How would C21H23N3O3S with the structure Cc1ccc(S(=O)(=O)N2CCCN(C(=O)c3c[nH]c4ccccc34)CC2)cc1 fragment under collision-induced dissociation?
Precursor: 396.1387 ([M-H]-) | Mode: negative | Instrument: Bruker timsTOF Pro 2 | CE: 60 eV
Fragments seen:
Major (>30%) | 106.067 155.018 [C7H7O2S-] 170.028 [C7H8NO2S-] 196.044 [C9H10NO2S-]
Moderate (5-30%) | 63.963 [O2S-] 91.056 [C7H7-] 99.093 [C5H11N2-] 116.050 [C8H6N-] 154.010 185.072 [C11H9N2O-] 253.103
Minor (<5%) | 64.971 [HO2S-] 70.067 [C4H8N-] 79.981 [H2NO2S-] 107.051 143.038 [C9H5NO-] 240.114 [C14H14N3O-]
Ion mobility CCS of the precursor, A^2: 182.8
